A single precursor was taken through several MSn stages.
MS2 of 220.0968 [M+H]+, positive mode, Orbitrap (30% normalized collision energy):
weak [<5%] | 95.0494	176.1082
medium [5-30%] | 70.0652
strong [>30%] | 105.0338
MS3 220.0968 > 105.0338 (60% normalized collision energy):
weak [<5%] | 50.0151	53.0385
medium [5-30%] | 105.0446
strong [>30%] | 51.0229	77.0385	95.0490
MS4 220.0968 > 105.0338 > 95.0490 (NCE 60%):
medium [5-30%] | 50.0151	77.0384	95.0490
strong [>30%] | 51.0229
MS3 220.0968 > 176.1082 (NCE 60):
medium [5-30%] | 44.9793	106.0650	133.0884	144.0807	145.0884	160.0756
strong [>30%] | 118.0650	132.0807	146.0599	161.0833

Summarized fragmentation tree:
C12H14NO3+ -(C5H9NO2)-> C7H5O+
C12H14NO3+ -(CO2)-> C11H14NO+
1. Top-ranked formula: C12H13NO3
2. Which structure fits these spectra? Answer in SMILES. O=C(O)C1CCCN1C(=O)c1ccccc1
3. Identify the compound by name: 1-benzoylpyrrolidine-2-carboxylic acid
